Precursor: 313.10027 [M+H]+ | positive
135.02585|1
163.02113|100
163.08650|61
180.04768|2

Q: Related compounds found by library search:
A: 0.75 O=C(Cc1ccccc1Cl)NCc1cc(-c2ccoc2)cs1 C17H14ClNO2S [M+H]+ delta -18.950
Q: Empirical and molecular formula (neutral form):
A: C17H16N2O2S
Q: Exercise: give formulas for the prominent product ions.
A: 163.08650 C9H11N2O+; 163.02113 C9H7OS+
Q: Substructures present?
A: urea; benzene ring; furan; thiophene
Q: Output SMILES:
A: Cc1ccccc1NC(=O)NCc1cc(-c2ccoc2)cs1
Q: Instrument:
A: Orbitrap ID-X
Q: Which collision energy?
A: NCE 20%
